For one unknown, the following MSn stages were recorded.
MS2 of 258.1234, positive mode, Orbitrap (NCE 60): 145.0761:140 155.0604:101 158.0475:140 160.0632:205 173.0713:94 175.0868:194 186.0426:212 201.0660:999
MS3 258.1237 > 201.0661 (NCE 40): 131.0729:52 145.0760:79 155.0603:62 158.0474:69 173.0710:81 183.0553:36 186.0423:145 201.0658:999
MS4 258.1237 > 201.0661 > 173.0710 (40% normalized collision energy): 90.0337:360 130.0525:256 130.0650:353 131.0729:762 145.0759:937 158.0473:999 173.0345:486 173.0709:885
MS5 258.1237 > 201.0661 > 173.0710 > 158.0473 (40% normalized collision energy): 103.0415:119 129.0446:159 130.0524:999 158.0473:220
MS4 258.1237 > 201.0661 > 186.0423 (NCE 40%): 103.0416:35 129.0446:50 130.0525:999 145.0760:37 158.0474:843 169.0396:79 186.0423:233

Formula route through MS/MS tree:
C14H16N3O2+ -(C3H7N)-> C11H9N2O2+ -(CO)-> C10H9N2O+ -(CH3)-> C9H6N2O+
C14H16N3O2+ -(C3H7N)-> C11H9N2O2+ -(CH3)-> C10H6N2O2+
Q: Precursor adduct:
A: [M+H]+
Q: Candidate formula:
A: C14H15N3O2
Q: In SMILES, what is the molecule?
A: Cn1c(=O)ccc2ccc(NC(=O)NC3CC3)cc21
